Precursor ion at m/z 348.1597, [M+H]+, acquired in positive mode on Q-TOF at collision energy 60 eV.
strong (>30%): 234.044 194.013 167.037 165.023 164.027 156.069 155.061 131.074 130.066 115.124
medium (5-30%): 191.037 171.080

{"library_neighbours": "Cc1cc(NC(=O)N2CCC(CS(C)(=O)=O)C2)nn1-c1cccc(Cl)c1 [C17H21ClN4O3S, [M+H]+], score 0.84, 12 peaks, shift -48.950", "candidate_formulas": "C13H23FN5O3P (+0.5 ppm), C17H22ClN5O (+3.3 ppm), C13H27ClFNO6 (+3.8 ppm), C11H23F2N3O7 (+5.8 ppm), C14H22FN3O6 (+9.1 ppm); 59 CHNOPSFCl formulas within 10 ppm", "formula": "C17H22ClN5O", "fragments": "234.044 C11H9ClN3O+, 191.037 C10H8ClN2+, 156.069 C10H8N2+, 155.061 C10H7N2+, 115.124 C6H15N2+", "smiles": "Cc1cc(NC(=O)N2CCCN(C)CC2)nn1-c1ccc(Cl)cc1"}
